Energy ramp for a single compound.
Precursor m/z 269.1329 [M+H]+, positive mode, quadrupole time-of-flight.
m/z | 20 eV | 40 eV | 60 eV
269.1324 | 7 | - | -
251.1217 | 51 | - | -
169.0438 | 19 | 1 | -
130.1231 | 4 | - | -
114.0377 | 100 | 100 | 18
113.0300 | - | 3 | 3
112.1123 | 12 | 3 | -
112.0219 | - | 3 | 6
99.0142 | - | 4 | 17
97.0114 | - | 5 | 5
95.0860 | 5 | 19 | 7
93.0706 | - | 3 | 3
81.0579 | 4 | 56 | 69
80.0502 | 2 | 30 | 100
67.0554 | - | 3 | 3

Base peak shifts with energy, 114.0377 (C5H8NS+) first, then 80.0502 (C5H6N+) at the top of the ramp.
FRAGMENTS: 251.1217 C13H19N2OS+; 169.0438 C7H9N2OS+; 114.0377 C5H8NS+; 112.1123 C7H14N+; 99.0142 C4H5NS+; 95.0860 C7H11+; 81.0579 C5H7N+; 80.0502 C5H6N+
FORMULA: C13H20N2O2S
SMILES: Cc1ccc(NC(=O)NCC2CCCCC2O)s1
